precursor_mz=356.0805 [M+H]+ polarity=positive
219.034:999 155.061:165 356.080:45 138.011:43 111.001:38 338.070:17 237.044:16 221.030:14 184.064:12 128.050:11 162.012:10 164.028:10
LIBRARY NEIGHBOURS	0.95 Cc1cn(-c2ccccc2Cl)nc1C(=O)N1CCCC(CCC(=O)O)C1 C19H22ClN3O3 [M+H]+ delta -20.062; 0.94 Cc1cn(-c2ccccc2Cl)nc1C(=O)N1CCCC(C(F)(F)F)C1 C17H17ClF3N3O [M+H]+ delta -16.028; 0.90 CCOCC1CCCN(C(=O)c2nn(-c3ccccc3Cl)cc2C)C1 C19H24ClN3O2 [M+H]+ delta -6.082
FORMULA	C18H14ClN3O3
PRECURSOR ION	C18H15ClN3O3+
FRAGMENTS	219.034 C11H8ClN2O+, 111.001 C6H4Cl+
RDBE	13
SMILES	Cc1cn(-c2ccccc2Cl)nc1C(=O)Nc1ccc2c(c1)OCO2
INSTRUMENT	Bruker timsTOF Pro 2
COLLISION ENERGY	stepped 20/40/60 eV
CCS	185.7
